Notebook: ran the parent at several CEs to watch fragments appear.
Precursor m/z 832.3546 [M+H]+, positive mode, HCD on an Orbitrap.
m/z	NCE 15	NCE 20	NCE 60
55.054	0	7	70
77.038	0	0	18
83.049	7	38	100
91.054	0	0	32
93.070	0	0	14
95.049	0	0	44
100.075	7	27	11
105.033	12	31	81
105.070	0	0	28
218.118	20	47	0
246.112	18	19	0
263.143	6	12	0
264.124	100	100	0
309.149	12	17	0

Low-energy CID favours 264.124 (C14H18NO4+), whereas high-energy CID favours 83.049 (C5H7O+).
Note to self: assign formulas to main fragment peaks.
309.149 C20H21O3+; 264.124 C14H18NO4+; 246.112 C14H16NO3+; 218.118 C13H16NO2+; 105.070 C8H9+; 105.033 C7H5O+; 100.075 C5H10NO+; 95.049 C6H7O+
So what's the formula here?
C45H53NO14
Annotated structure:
CC=C(C)C(=O)NC(c1ccccc1)C(O)C(=O)OC1CC2(O)C(OC(=O)c3ccccc3)C3C4(OC(C)=O)COC4CC(O)C3(C)C(=O)C(OC(C)=O)C(=C1C)C2(C)C
What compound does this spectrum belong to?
Cephalomannine
Characteristic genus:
Taxus
